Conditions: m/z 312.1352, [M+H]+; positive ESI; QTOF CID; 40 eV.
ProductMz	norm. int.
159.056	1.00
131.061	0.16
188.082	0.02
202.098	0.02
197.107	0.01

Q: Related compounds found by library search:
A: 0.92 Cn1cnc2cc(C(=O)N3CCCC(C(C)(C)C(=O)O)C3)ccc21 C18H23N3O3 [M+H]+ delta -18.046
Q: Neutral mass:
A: 311.1270
Q: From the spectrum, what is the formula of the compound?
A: C17H17N3O3
Q: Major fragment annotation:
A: 159.056 C9H7N2O+; 131.061 C8H7N2+
Q: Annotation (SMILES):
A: Cn1cnc2cc(C(=O)N3CCOC(c4ccco4)C3)ccc21
